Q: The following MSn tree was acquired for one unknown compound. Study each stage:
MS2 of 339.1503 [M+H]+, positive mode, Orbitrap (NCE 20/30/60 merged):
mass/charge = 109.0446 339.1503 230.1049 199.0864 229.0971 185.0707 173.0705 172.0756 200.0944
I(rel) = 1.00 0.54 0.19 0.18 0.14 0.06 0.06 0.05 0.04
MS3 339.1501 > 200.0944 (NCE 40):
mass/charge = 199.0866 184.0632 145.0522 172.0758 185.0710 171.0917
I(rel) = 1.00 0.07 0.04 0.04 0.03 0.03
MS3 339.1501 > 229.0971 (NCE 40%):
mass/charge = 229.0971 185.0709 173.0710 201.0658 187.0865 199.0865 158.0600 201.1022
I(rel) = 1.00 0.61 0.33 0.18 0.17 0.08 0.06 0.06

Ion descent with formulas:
C20H20FN2O2+ -(C8H8FO)-> C12H12N2O+
C20H20FN2O2+ -(C7H7F)-> C13H13N2O2+
- Formula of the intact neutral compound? C20H19FN2O2
- Deduced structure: Fc1ccc(COc2cccc3ccc(N4CCOCC4)nc23)cc1
